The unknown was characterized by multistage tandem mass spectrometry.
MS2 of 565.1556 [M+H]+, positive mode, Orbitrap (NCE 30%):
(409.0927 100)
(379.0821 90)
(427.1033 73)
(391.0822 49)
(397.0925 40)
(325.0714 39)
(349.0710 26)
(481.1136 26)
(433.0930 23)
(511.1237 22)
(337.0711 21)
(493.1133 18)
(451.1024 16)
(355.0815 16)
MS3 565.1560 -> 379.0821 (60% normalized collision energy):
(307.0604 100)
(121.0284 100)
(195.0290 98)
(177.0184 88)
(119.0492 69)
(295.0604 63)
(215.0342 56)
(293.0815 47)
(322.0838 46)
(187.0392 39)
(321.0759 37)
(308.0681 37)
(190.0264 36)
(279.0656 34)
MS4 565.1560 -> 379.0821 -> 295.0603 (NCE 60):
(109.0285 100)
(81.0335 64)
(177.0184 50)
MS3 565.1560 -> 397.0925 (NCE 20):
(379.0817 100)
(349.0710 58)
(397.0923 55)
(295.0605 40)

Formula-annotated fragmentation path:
C26H29O14+ -(C5H14O7)-> C21H15O7+ -(C4H4O2)-> C17H11O5+
C26H29O14+ -(C5H12O6)-> C21H17O8+
- Which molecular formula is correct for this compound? C26H28O14
- In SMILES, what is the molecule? O=c1cc(-c2ccc(O)cc2)oc2c(C3OC(CO)C(O)C(O)C3O)c(O)c(C3OCC(O)C(O)C3O)c(O)c12
- Known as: Corymboside
- Anyone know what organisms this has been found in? Passiflora incarnata, Vicia faba, Vitex polygama, Trigonella foenum-graecum, among others
